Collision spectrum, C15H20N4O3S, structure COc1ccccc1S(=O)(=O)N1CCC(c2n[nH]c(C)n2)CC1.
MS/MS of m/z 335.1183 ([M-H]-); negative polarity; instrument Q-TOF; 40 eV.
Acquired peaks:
77.040 88 C6H5-
108.022 999
136.089 259 C7H10N3-
